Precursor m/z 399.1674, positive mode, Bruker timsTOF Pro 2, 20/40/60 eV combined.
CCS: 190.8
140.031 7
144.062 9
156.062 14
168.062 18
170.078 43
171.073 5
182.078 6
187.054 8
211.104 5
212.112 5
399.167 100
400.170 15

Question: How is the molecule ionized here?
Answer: [M+H]+
Question: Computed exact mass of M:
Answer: 398.1588
Question: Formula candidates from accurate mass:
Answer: C26H20F2N2 (+1.7 ppm), C18H24F2N4O2S (+3.3 ppm), C21H26F3O2P (-5.3 ppm), C19H27ClF4O2 (-8.7 ppm), C17H32Cl2N2O2S (+10.0 ppm); 123 CHNOPSFCl formulas within 10 ppm
Question: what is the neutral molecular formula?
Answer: C18H24F2N4O2S
Question: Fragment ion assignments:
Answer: 211.104 C11H13F2N2+; 182.078 C10H10F2N+; 171.073 C8H9F2N2+; 170.078 C9H10F2N+; 168.062 C9H8F2N+; 156.062 C8H8F2N+; 144.062 C7H8F2N+; 140.031 C7H4F2N+
Question: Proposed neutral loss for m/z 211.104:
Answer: C7H12N2O2S
Question: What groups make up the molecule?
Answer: aniline nitrogen, sulfonamide, benzene ring, imidazole, aryl fluoride
Question: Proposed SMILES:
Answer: N1(c2ccc(F)c(F)c2)CCCN(S(=O)(=O)c2cn(CC(C)C)cn2)CC1
